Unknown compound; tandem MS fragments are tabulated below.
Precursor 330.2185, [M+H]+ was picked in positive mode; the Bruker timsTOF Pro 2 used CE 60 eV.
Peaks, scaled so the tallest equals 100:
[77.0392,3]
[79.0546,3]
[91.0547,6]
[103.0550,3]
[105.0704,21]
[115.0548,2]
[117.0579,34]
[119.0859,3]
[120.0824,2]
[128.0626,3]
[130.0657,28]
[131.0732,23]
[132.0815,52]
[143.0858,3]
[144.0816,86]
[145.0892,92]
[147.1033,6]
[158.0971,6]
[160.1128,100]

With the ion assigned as [M+H]+, the free molecule has mass 330.2185 - 1.0073 = 329.2112.
Mass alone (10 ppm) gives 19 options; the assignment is C19H27N3O2, error +2.7 ppm, RDBE 8.
Diagnostic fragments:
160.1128 C11H14N+, loss of C8H14N2O2
145.0892 C10H11N+, loss of C9H17N2O2
144.0816 C10H10N+, loss of C9H18N2O2
132.0815 C9H10N+, loss of C10H18N2O2
117.0579 C8H7N+, loss of C11H21N2O2
Identified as CC(=O)NC1CCCN(C(=O)CN2CCCc3cc(C)ccc32)C1 (molecular formula C19H27N3O2).
